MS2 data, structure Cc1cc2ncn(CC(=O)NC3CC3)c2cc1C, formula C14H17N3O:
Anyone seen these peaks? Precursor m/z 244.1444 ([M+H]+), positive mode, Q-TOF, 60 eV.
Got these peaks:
(159.0919,1000), (147.0919,281), (145.0761,238), (144.0684,146), (132.0813,139), (132.0683,295), (131.0606,398), (105.0700,179)
CCS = 159.4
